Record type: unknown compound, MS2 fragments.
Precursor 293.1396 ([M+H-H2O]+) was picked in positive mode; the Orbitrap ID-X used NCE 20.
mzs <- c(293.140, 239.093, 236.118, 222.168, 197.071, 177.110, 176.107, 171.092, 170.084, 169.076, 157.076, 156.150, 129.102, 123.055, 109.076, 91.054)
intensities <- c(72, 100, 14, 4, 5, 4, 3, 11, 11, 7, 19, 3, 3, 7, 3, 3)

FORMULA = C17H18N4O2
SMILES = OC(c1ccccc1)c1cnn(Cc2nc(CC3CC3)no2)c1
